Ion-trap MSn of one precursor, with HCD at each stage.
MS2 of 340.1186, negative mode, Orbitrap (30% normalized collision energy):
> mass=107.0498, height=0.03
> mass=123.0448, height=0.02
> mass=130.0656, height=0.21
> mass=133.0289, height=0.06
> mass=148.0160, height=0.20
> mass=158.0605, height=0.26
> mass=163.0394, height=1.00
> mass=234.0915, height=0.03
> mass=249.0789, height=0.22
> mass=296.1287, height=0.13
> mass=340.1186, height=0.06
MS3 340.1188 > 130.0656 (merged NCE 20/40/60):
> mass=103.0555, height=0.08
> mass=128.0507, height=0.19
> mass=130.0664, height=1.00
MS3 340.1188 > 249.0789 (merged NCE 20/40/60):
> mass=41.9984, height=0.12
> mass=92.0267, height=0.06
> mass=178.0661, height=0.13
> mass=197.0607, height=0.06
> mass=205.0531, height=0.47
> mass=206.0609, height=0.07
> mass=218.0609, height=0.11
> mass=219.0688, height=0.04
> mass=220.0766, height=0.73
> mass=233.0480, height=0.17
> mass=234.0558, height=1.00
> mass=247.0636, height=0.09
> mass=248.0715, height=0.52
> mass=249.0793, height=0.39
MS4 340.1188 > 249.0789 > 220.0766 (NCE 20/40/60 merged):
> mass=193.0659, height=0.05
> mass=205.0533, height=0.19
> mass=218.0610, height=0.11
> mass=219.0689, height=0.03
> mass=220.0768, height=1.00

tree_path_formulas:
C19H18NO5- -(C10H10O5)-> C9H8N-
C19H18NO5- -(C3H7O3)-> C16H11NO2- -(CHO)-> C15H10NO-
1. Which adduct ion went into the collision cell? [M-H]-
2. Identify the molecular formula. C19H19NO5
3. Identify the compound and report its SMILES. COc1ccc(OC)c(C(=O)N2CCc3c(cccc3C(=O)O)C2)c1
4. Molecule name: 2-(2,5-dimethoxybenzoyl)-1,2,3,4-tetrahydroisoquinoline-5-carboxylic acid
